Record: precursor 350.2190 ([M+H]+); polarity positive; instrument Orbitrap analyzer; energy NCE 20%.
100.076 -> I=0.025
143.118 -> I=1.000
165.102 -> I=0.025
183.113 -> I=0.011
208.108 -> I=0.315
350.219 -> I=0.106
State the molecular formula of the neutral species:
C17H27N5O3
Structure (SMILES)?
c1(CNC(=O)N2CCCN(C(C)=O)CC2)c(CC)c(CC)n[nH]c1=O
